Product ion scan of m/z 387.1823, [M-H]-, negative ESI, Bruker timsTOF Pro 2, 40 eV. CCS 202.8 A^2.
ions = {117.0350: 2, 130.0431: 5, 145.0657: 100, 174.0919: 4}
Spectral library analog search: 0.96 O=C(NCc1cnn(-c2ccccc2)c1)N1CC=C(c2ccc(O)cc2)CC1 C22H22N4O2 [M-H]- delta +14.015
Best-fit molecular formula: C23H24N4O2
Rings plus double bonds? 14
Proposed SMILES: CC(NC(=O)N1CC=C(c2ccc(O)cc2)CC1)c1ccccc1-n1cccn1
